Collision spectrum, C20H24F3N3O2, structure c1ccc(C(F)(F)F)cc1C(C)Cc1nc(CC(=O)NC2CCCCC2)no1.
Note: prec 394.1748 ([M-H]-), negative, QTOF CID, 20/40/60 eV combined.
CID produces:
95.025: 7 "C4H3N2O-" / 153.051: 3 "C9H7F2-" / 171.042: 6 "C9H6F3-" / 173.059: 100 "C9H8F3-" / 180.114: 4 "C9H14N3O-"
269.091: 28 "C13H12F3N2O-" / 394.177: 83 "C20H23F3N3O2-"
Collision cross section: 192.9
